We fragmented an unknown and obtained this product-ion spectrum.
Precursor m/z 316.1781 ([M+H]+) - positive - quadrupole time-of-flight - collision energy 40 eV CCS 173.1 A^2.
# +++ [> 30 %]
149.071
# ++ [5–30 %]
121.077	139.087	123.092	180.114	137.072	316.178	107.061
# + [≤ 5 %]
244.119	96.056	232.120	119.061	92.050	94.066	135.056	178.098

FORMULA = C16H21N5O2
NAME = 4-(dimethylamino)-N-{1-[(oxolan-2-yl)methyl]-1H-pyrazol-4-yl}pyridine-3-carboxamide
SMILES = C1(Cn2cc(NC(=O)c3cnccc3N(C)C)cn2)CCCO1
